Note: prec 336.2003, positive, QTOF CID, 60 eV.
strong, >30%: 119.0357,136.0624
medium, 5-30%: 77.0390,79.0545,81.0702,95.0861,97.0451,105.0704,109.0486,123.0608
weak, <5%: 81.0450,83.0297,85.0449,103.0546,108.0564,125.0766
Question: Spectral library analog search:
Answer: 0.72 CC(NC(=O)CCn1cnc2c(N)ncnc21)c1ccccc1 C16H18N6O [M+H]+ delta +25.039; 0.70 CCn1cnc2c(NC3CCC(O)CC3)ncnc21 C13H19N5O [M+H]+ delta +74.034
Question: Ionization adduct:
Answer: [M+H]+
Question: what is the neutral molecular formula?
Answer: C17H23F2N5
Question: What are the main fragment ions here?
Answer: 136.0624 C5H6N5+, 119.0357 C5H3N4+, 97.0451 C6H6F+
Question: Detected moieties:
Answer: pyrazole; pyrimidine
Question: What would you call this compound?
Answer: 1-tert-butyl-N-{1,1-difluorospiro[2.5]octan-6-yl}-1H-pyrazolo[3,4-d]pyrimidin-4-amine
Question: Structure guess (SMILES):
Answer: c1nc(NC2CCC3(CC2)CC3(F)F)c2cnn(C(C)(C)C)c2n1
